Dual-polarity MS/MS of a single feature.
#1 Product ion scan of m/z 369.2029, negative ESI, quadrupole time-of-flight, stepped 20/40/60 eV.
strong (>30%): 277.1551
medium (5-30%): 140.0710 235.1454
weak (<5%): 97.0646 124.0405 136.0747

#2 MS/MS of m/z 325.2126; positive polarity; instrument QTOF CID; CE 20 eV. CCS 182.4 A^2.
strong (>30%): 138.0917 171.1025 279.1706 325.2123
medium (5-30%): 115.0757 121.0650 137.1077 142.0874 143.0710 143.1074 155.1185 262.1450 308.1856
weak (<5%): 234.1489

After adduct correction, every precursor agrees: 324.2047 from 369.2029 as [M+HCOO]-; 324.2053 from 325.2126 as [M+H]+.
Formula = C17H28N2O4
Fragments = from the [M+HCOO]- precursor, 277.1551 C15H21N2O3-; 235.1454 C13H19N2O2-; 140.0710 C7H10NO2-; 97.0646 C6H9O-
Smiles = CCOC(=O)CC(C)(C)CC(=O)NC1CCC(=O)NC1C1CC1
